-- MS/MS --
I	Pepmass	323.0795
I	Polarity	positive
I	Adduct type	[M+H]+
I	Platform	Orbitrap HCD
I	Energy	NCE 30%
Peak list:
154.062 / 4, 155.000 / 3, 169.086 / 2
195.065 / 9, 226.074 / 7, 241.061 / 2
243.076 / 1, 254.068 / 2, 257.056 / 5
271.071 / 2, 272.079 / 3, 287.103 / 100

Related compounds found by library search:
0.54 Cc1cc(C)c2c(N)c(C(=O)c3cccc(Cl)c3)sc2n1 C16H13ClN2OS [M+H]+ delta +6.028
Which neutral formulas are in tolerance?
C12H18O8S (0.0 ppm), C7H17Cl2FN6O3 (-0.3 ppm), C15H15ClN2O4 (+0.6 ppm), C16H10F4N2O (-2.2 ppm); 41 CHNOPSFCl formulas within 5 ppm
Proposed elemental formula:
C15H15ClN2O4
MS2 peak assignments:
287.103 C15H15N2O4+; 257.056 C13H9N2O4+; 226.074 C13H10N2O2+; 195.065 C10H11O4+
What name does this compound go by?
N-(6-chloro-2-pyridinyl)-3,4,5-trimethoxybenzamide
Which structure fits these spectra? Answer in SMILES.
c1(Cl)cccc(NC(=O)c2cc(OC)c(OC)c(OC)c2)n1
